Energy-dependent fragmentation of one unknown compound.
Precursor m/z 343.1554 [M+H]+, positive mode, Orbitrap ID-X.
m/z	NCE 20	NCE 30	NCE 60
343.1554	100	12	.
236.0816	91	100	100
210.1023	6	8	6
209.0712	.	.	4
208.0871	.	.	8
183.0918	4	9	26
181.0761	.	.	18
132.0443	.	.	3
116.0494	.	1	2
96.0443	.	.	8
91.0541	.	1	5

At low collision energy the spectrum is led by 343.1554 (C21H19N4O+); at high energy, 236.0816 (C14H10N3O+) takes over.
1. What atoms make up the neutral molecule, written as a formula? C21H18N4O
2. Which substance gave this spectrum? 1-BENZYL-3-{2-PHENYLIMIDAZO[1,2-A]PYRIDIN-3-YL}UREA
3. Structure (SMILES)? O=C(NCc1ccccc1)Nc1c(-c2ccccc2)nc2ccccn12
